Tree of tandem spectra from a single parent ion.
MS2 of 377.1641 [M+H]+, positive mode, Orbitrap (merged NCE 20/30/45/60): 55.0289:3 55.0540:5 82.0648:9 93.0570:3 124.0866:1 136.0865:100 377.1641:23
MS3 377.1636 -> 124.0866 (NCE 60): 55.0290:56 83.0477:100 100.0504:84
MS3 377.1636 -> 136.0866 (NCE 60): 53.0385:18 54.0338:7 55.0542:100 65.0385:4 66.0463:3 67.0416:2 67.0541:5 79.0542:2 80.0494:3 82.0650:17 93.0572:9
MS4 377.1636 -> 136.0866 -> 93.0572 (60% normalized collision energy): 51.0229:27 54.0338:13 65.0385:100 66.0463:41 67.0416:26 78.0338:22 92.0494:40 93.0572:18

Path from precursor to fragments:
C16H19F2N8O+ -(C10H9F2N5O)-> C6H10N3+
C16H19F2N8O+ -(C9H9F2N5O)-> C7H10N3+ -(CH3N2)-> C6H7N+
Q: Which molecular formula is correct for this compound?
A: C16H18F2N8O
Q: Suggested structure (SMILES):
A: O=C(Nc1cnn(Cc2nnc3n2CCCC3)c1)c1ccnn1CC(F)F
